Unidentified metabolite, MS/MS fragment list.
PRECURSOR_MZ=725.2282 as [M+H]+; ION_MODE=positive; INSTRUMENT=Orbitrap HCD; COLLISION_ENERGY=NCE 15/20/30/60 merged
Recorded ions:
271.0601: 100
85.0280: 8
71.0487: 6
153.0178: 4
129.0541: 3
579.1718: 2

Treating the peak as [M+H]+ leaves a neutral of 725.2282 - 1.0073 = 724.2209 Da.
A 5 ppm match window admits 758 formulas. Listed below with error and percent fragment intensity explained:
C38H33F5N2O7 +0.2 ppm, 100%
C23H38F2N6O18 -0.2 ppm, 100%
C19H34F6N10O13 -0.2 ppm, 100%
C33H40O18 -0.7 ppm, 100%
Fragment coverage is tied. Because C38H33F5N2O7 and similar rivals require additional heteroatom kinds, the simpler C33H40O18 is chosen (-0.7 ppm; RDBE 14).
What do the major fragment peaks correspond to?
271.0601 C15H11O5+, loss of C18H30O13
153.0178 C7H5O4+, loss of C26H36O14; flavonoid A-ring RDA ion (1,3A+)
129.0541 C6H9O3+, loss of C27H32O15
85.0280 C4H5O2+, loss of C29H36O16
71.0487 C4H7O+, loss of C29H34O17
Everything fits Ligustroflavone, C33H40O18, SMILES CC1OC(OCC2OC(Oc3cc(O)c4c(=O)cc(-c5ccc(O)cc5)oc4c3)C(OC3OC(C)C(O)C(O)C3O)C(O)C2O)C(O)C(O)C1O.
